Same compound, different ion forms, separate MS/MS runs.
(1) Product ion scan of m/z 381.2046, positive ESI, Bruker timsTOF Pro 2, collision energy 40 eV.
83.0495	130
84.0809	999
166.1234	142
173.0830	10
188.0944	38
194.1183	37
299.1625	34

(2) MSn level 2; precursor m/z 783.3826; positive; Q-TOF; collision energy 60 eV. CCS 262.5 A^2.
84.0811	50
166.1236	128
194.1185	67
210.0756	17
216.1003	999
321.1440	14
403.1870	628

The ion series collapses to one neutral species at 380.1973 from 381.2046 as [M+H]+, 380.1967 from 783.3826 as [2M+Na]+.
1. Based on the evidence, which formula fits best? C20H24N6O2
2. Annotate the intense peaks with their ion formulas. from the [M+H]+ precursor, 299.1625 C15H19N6O+, 188.0944 C9H10N5+, 166.1234 C10H16NO+, 84.0809 C5H10N+, 83.0495 C5H7O+
3. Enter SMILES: Cc1cc(C)n2ncc(-c3noc(C4CCCCN4C(=O)C4CC4C)n3)c2n1
